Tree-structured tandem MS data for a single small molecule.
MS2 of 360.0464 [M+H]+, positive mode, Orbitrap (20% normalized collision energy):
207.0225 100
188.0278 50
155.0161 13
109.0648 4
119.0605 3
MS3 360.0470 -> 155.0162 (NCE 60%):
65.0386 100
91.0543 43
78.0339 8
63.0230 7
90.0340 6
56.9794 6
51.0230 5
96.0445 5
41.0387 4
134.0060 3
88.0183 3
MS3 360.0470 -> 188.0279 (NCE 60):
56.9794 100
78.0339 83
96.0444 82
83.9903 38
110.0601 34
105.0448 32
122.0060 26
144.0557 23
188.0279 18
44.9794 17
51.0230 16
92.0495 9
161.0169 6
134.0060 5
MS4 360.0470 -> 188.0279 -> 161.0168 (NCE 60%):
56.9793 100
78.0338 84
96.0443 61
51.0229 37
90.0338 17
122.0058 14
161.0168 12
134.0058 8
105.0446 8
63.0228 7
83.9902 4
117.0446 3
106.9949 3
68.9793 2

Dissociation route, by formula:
C16H14N3O3S2+ -(C9H7N3OS)-> C7H7O2S+
C16H14N3O3S2+ -(C7H8O3S)-> C9H6N3S+ -(CHN)-> C8H5N2S+
FORMULA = C16H13N3O3S2
SMILES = Cc1ccc(S(=O)(=O)NC(=O)c2csc(-c3ccccn3)n2)cc1
